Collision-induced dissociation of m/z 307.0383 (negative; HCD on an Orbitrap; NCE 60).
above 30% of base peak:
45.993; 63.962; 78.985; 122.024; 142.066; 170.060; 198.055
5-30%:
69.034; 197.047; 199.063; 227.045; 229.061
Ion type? [M-H]-. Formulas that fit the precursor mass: C11H14F2N2O2S2 (-2.9 ppm), C13H12N2O5S (-3.6 ppm), C10H14Cl2N4O3 (+4.2 ppm); 40 CHNOPSFCl formulas within 5 ppm. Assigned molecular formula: C13H12N2O5S. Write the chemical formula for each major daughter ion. 122.024 C6H4NO2-; 78.985 CH3O2S-; 63.962 O2S-. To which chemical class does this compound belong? Diphenylethers. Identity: nimesulide. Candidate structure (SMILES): CS(=O)(=O)Nc1ccc([N+](=O)[O-])cc1Oc1ccccc1.
